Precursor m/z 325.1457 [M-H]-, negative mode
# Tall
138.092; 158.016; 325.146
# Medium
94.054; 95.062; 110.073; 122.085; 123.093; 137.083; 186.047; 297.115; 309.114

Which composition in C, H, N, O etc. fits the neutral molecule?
C13H22N6O2S
For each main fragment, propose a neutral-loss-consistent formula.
309.114 C12H17N6O2S-, 297.115 C11H17N6O2S-, 137.083 C6H9N4-, 122.085 C7H10N2-, 110.073 C5H8N3-
What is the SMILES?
CCn1nc(C)c(S(=O)(=O)Nc2nc(C(C)C)nn2C)c1C
MS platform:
Bruker timsTOF Pro 2
Collision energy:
40 eV
CCS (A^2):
176.7
